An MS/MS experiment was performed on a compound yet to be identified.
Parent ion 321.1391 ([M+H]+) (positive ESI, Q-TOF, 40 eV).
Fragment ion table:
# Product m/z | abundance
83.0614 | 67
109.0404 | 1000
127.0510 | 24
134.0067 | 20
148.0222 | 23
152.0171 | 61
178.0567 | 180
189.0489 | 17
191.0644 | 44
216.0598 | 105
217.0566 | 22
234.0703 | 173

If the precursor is [M+H]+, then M = 321.1391 - 1.0073 = 320.1318 Da.
The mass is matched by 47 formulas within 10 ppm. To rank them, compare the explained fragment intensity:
C15H20N4O2S +3.5 ppm, 100%
C12H18F2N4O4 +6.9 ppm, 94%
C14H22ClFN2O3 +4.8 ppm, 93%
C13H22FN2O4P +5.3 ppm, 93%
C10H21ClN8S +6.2 ppm, 87%
Fragment-based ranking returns C15H20N4O2S; error = +3.5 ppm, RDBE = 8.
Explaining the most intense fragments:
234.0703 C11H12N3OS+, loss of morpholine (C4H9NO)
216.0598 C11H10N3S+, loss of C4H11NO2
191.0644 C10H11N2S+, loss of C5H10N2O2
178.0567 C9H10N2S+, loss of C6H11N2O2
152.0171 C7H6NOS+, loss of C8H15N3O
109.0404 C5H5N2O+, loss of C10H16N2OS
83.0614 C4H7N2+, loss of C11H14N2O2S
Identification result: 1-methyl-N-[2-(morpholin-4-yl)-2-(thiophen-2-yl)ethyl]-1H-imidazole-2-carboxamide (C15H20N4O2S) with SMILES c1cn(C)c(C(=O)NCC(c2cccs2)N2CCOCC2)n1.
